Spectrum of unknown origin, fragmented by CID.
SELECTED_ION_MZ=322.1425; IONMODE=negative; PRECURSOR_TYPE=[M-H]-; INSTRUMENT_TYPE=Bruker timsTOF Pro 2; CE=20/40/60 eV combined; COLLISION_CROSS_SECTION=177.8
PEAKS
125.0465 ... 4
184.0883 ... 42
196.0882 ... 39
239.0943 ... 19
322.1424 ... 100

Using [M-H]-, the arithmetic 322.1425 + 1.0073 gives 323.1498 Da for M.
Taking C16H17N7O from the 35 candidates at 10 ppm (+1.0 ppm error, RDBE 12).
Top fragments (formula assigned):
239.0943 C13H11N4O-, loss of C3H5N3
196.0882 C12H10N3-, loss of C4H6N4O
184.0883 C11H10N3-, loss of C5H6N4O
125.0465 C4H5N4O-, loss of C12H11N3
Interpreted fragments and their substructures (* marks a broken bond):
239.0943 *C(=O)N1CCCC1c1nc(-c2ccccc2)n[nH]1
196.0882 *CCCC(*)c1nc(-c2ccccc2)n[nH]1
184.0883 *CCC(*)c1nc(-c2ccccc2)n[nH]1
125.0465 *N(*)C(=O)c1cnnn1C
Assigned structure Cn1nncc1C(=O)N1CCCC1c1nc(-c2ccccc2)n[nH]1; molecular formula C16H17N7O.
